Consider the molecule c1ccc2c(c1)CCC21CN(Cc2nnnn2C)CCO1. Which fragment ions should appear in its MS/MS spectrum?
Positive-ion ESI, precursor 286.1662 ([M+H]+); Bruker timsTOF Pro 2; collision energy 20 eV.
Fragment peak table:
129.0706, 8%
185.1083, 3%
202.1233, 100%
286.1670, 3%
Ion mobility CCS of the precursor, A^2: 164.6
